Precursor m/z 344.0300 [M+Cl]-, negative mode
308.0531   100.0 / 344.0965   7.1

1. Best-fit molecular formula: C13H15N3O2S2
2. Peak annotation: 308.0531 C13H14N3O2S2-
3. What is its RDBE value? 8
4. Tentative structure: O=S(=O)(NC1CCN(c2nccs2)C1)c1ccccc1
5. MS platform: Orbitrap ID-X
6. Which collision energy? 15% (normalized)
